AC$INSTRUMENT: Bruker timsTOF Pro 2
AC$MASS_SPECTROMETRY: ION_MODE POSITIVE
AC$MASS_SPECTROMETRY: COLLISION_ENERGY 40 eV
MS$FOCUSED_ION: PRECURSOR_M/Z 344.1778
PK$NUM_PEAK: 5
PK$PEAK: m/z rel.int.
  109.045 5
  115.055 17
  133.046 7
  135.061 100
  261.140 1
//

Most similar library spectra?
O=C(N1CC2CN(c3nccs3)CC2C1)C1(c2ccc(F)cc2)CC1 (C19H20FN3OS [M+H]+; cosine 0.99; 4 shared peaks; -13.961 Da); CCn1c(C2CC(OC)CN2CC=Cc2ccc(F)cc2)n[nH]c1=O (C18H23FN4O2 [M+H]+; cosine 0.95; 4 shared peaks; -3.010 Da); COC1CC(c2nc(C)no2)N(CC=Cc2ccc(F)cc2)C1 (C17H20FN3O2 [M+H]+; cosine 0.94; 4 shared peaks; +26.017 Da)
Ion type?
[M+H]+
Candidate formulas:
C12H22FN9S (+0.7 ppm), C11H24ClF2N7O (+1.8 ppm), C19H22FN3O2 (+2.7 ppm); 44 CHNOPSFCl formulas within 10 ppm
Q: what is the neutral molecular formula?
C19H22FN3O2
Molecular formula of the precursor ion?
C19H23FN3O2+
What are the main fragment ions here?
135.061 C9H8F+, 133.046 C9H6F+, 115.055 C9H7+, 109.045 C7H6F+
Structure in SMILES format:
Cc1cc(CN2CCN(C(=O)C3(c4ccc(F)cc4)CC3)CC2)no1
